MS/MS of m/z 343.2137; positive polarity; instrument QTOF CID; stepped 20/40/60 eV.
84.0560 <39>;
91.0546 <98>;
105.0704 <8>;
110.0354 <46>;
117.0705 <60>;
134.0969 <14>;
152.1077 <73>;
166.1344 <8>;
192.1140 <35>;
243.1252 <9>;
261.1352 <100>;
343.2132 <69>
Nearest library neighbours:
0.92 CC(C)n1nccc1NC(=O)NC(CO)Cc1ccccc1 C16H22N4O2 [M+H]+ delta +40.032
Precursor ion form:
[M+H]+
Elemental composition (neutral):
C19H26N4O2
Annotate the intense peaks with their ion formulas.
261.1352 C13H17N4O2+, 152.1077 C9H14NO+, 91.0546 C7H7+
What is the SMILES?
O=C(Nc1ccnn1C1CCCCC1)NC(CO)Cc1ccccc1
